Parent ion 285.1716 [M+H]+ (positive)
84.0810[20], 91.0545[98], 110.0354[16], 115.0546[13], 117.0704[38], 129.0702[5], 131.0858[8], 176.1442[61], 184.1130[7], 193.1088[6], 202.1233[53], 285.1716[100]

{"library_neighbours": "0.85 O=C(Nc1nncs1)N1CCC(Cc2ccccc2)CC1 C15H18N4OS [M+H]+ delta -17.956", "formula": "C16H20N4O", "precursor_ion": "C16H21N4O+", "smiles": "O=C(Nc1cn[nH]c1)N1CCCCC1Cc1ccccc1", "instrument": "Bruker timsTOF Pro 2", "collision_energy": "20/40/60 eV combined", "ccs": "164.8"}
